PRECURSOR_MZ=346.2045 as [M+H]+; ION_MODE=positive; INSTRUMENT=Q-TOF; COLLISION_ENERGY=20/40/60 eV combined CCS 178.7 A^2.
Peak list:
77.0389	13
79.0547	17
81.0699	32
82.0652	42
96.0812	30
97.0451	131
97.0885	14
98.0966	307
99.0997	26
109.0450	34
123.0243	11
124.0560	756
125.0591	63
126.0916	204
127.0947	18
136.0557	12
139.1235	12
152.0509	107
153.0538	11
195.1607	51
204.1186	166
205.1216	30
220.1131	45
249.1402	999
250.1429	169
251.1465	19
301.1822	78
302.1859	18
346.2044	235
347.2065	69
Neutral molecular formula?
C18H24FN5O
Propose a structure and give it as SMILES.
Cc1nc(C)n(CC2CCCCN2C(C(N)=O)c2ccc(F)cc2)n1
